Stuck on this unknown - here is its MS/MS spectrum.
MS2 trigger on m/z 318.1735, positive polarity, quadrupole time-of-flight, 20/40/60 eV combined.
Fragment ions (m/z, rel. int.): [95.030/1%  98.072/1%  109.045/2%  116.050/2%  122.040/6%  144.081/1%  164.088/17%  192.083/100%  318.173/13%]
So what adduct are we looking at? [M+H]+
Composition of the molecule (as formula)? C16H20FN5O
Tentative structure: Cc1nnc(CNC(=O)c2ccc(N3CCCC3)c(F)c2)n1C
